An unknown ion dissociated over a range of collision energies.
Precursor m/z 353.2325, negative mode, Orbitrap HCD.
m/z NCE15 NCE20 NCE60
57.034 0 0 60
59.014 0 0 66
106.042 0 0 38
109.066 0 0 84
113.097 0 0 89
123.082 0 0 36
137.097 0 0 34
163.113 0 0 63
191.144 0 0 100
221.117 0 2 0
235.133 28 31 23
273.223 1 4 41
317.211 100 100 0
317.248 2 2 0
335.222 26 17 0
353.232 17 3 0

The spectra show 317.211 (C20H29O3-) as the strongest signal at low energy, with 191.144 (C13H19O-) taking its place at high energy.
ADDUCT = [M-H]-
FRAGMENTS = 335.222 C20H31O4-; 317.211 C20H29O3-; 273.223 C19H29O-; 235.133 C14H19O3-; 191.144 C13H19O-; 163.113 C11H15O-; 137.097 C9H13O-; 123.082 C8H11O-
FORMULA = C20H34O5
SMILES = CCCCCC(O)C=CC1C(O)CC(=O)C1CCCCCCC(=O)O
NAME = alprostadil
